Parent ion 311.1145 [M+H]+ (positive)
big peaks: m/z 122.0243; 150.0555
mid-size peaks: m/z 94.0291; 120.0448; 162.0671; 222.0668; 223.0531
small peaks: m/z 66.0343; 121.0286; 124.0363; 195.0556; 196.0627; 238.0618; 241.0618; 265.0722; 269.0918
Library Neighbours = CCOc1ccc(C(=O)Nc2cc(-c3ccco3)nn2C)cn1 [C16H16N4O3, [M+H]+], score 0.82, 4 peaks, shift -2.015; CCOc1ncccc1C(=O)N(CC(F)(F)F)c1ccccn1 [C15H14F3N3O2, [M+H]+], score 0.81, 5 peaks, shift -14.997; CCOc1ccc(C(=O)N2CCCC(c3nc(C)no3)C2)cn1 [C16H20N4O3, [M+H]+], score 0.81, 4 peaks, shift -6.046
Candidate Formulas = C16H14N4O3 (+2.0 ppm), C14H16F2N4S (+2.7 ppm), C7H17F3N4O6 (-9.0 ppm); 46 CHNOPSFCl formulas within 10 ppm
Formula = C16H14N4O3
Precursor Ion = C16H15N4O3+
Fragments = 150.0555 C8H8NO2+, 122.0243 C6H4NO2+, 94.0291 C5H4NO+
Smiles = CCOc1ncccc1C(=O)Nc1ccc(-c2nnco2)cc1
Instrument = Bruker timsTOF Pro 2
Collision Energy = 40 eV
Ccs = 175.3
